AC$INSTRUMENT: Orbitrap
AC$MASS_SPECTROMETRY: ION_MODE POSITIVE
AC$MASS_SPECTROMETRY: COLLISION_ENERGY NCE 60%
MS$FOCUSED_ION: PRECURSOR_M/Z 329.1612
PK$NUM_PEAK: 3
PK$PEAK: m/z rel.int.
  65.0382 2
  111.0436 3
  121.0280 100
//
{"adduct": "[M+H]+", "formula": "C17H20N4O3", "smiles": "CC(C)Oc1ccc(C(=O)NCCNC(=O)c2cnccn2)cc1"}
